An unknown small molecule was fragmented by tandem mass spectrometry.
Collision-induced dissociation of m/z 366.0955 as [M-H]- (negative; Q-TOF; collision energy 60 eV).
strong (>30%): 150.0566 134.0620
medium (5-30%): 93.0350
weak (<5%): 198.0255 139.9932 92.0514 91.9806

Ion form [M-H]-; neutral M computed as 366.0955 + 1.0073 = 367.1028.
114 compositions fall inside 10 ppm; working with C16H21N3O3S2 (+0.9 ppm; RDBE 8).
Going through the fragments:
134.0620 C8H8NO-, loss of C8H12N2O2S2
92.0514 C6H6N-, loss of C10H14N2O3S2
These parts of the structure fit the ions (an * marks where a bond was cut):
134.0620 *c1ccc(C(=O)NC)cc1
This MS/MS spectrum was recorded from CNC(=O)c1ccc(S(=O)(=O)NCC(c2cccs2)N(C)C)cc1, which has the formula C16H21N3O3S2.
